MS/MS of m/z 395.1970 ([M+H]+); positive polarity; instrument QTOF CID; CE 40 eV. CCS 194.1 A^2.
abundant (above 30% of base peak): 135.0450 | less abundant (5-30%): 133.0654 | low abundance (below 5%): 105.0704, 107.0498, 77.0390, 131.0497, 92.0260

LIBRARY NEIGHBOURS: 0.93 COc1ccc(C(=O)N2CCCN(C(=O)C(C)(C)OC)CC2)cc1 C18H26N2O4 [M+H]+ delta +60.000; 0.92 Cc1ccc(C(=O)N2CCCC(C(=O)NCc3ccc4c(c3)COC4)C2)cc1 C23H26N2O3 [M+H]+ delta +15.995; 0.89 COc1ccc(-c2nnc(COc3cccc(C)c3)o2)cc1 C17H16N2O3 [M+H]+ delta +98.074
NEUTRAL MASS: 394.1893
CANDIDATE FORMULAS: C23H26N2O4 (+1.2 ppm), C14H31N6O3PS (-4.8 ppm), C20H30N2O4S (-7.4 ppm); 89 CHNOPSFCl formulas within 10 ppm
FORMULA: C23H26N2O4
FRAGMENTS: 135.0450 C8H7O2+, 133.0654 C9H9O+, 107.0498 C7H7O+, 105.0704 C8H9+, 77.0390 C6H5+
DIAGNOSTIC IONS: 135.0450 = methylenedioxybenzyl or methoxybenzoyl; 77.0390 = phenyl
SMILES: c1cc(C(=O)N2CCN(C(=O)CC3CCOc4ccccc43)CC2)ccc1OC
